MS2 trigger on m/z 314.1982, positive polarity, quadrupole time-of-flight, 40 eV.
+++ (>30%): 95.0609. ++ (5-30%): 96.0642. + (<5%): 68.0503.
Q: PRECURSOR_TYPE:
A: [M+H]+
Q: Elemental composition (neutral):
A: C17H23N5O
Q: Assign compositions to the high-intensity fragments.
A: 95.0609 C5H7N2+
Q: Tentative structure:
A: CCN1C(=O)CC(CNCc2ccnn2C)C1c1cccnc1
